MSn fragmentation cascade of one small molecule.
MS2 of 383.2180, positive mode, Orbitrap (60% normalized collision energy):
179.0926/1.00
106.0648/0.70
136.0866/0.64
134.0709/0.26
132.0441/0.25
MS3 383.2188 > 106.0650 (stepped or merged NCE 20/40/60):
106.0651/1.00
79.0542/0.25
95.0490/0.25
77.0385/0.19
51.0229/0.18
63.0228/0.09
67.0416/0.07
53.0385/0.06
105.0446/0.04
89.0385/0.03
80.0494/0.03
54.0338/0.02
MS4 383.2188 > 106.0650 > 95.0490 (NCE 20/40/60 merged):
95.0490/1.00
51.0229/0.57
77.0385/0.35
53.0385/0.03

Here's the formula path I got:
C20H27N6O2+ -(C13H19N5O2)-> C7H8N+
1. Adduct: [M+H]+
2. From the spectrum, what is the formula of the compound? C20H26N6O2
3. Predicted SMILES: Cc1nnc2n1CC(NC(=O)Nc1cccc(CN3CCCCC3=O)c1)CC2
